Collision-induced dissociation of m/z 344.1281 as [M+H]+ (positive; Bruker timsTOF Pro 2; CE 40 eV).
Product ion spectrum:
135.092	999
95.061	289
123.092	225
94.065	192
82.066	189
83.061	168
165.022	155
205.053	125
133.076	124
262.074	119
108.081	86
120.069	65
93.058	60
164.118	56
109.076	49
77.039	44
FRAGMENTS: 205.053 C11H10ClN2+; 165.022 C8H6ClN2+; 135.092 C8H11N2+; 123.092 C7H11N2+; 95.061 C5H7N2+; 94.065 C6H8N+; 83.061 C4H7N2+; 82.066 C5H8N+
FORMULA: C17H18ClN5O
SMILES: Cn1nccc1C1CCCN1CC(=O)Nc1ccc(C#N)c(Cl)c1
NAME: N-(3-chloro-4-cyanophenyl)-2-[2-(1-methyl-1H-pyrazol-5-yl)pyrrolidin-1-yl]acetamide
